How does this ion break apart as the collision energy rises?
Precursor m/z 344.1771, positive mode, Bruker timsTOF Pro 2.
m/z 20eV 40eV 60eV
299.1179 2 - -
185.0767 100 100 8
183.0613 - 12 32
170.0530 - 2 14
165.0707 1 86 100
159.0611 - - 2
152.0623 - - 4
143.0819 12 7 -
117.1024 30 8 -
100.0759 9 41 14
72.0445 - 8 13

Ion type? [M+H]+. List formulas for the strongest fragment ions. 185.0767 C13H10F+, 183.0613 C13H8F+, 143.0819 C6H11N2O2+, 117.1024 C5H13N2O+, 100.0759 C5H10NO+, 72.0445 C3H6NO+. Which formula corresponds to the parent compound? C19H22FN3O2. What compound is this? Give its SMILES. CN(C)C(=O)CCNC(=O)NC(c1ccccc1)c1cccc(F)c1. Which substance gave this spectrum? 3-({[(3-fluorophenyl)(phenyl)methyl]carbamoyl}amino)-N,N-dimethylpropanamide.
